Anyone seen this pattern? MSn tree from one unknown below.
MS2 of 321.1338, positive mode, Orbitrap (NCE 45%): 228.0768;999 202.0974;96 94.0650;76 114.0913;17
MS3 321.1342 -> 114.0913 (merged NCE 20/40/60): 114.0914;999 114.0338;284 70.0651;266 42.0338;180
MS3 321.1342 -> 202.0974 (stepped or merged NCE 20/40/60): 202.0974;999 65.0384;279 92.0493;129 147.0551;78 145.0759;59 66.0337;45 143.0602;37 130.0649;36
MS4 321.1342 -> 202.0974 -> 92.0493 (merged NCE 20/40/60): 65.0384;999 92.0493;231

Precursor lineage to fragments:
C18H17N4O2+ -(C7H5NO)-> C11H12N3O+ -(C5H6N2O)-> C6H6N+
- Precursor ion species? [M+H]+
- Provide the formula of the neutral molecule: C18H16N4O2
- Structure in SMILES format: Cn1nc(-c2cccc(NC(=O)Nc3ccccc3)c2)ccc1=O
